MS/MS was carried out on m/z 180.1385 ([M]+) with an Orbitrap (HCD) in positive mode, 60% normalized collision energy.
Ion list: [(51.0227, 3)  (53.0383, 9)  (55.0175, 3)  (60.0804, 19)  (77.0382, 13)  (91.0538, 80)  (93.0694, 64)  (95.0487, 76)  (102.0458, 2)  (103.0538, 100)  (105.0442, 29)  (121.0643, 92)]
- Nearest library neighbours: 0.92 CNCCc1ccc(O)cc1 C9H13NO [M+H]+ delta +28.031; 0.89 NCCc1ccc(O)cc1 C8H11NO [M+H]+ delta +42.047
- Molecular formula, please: C11H18NO+
- Annotate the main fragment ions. 121.0643 C8H9O+, 103.0538 C8H7+, 95.0487 C6H7O+, 93.0694 C7H9+, 91.0538 C7H7+, 77.0382 C6H5+, 60.0804 C3H10N+, 53.0383 C4H5+
- Which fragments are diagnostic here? 91.0538 = benzyl/tropylium, 77.0382 = phenyl, 60.0804 = protonated trimethylamine
- NP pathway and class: Alkaloids > Tyrosine alkaloids
- Structural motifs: phenol; quaternary ammonium; benzene ring
- Inferred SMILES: C[N+](C)(C)CCc1ccc(O)cc1
- Compound: Candicine
